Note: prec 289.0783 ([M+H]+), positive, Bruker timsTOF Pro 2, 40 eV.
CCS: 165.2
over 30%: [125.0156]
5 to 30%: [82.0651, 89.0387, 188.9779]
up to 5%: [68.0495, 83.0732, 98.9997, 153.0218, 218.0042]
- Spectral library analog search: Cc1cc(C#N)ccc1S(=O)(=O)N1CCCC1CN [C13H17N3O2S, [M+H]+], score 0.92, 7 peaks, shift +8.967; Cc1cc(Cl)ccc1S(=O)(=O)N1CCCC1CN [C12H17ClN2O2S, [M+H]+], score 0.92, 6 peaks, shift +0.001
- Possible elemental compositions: C12H17ClN2O2S (+3.8 ppm), C7H18Cl2N6S (+6.8 ppm), C9H15ClF2N2O4 (+7.6 ppm); 53 CHNOPSFCl formulas within 10 ppm
- What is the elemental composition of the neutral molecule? C12H17ClN2O2S
- Which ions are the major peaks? 188.9779 C7H6ClO2S+; 125.0156 C7H6Cl+; 82.0651 C5H8N+
- Can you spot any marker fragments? 125.0156 = chlorobenzyl
- Suggested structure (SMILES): Cc1c(Cl)cccc1S(=O)(=O)N1CCC(CN)C1
